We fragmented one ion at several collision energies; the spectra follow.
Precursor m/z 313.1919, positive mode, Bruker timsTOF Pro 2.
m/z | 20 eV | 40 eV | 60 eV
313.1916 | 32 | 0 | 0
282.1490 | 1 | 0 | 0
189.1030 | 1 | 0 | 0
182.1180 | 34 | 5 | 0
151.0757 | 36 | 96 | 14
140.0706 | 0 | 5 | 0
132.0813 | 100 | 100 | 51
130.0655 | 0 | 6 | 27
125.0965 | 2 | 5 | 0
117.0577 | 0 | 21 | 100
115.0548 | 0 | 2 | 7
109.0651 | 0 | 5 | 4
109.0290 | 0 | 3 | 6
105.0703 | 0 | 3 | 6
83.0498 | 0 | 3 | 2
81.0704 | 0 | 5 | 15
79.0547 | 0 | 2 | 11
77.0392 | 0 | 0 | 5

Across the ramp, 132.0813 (C9H10N+) is the base peak at the low end and 117.0577 (C8H7N+) at the high end.
Question: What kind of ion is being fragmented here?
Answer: [M+H]+
Question: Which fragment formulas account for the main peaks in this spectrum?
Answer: 182.1180 C10H16NO2+; 151.0757 C9H11O2+; 132.0813 C9H10N+; 130.0655 C9H8N+; 117.0577 C8H7N+; 81.0704 C6H9+; 79.0547 C6H7+
Question: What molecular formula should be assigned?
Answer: C19H24N2O2
Question: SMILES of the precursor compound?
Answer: Cc1oc(C(C)C)cc1C(=O)N(C)C1CCCc2cccnc21
